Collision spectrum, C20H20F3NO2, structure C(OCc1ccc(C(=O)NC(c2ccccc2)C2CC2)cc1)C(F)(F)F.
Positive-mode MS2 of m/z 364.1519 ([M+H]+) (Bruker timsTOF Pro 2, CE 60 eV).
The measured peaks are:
intense (>30%): 91.055. moderate (5-30%): 89.039 115.054 116.062 129.070 131.086. faint (<5%): 78.047 103.054 128.062 189.053 217.047.
